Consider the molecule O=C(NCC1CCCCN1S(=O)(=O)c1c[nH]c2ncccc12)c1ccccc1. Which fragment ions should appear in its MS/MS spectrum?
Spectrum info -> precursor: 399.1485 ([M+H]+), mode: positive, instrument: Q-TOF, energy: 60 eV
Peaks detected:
Intense (>30%) at m/z 77.0392 [C6H5+], 98.0967 [C6H12N+], 105.0339 [C7H5O+], 117.0452 [C7H5N2+], 133.0400.
Moderate (5-30%) at m/z 78.0347 [C5H4N+], 79.0550 [C6H7+], 81.0706 [C6H9+], 181.0071 [C7H5N2O2S+], 201.1393 [C13H17N2+], 202.1230 [C13H16NO+].
Faint (<5%) at m/z 84.0813 [C5H10N+], 90.0341 [C6H4N+], 119.0606 [C7H7N2+], 145.0763 [C9H9N2+].
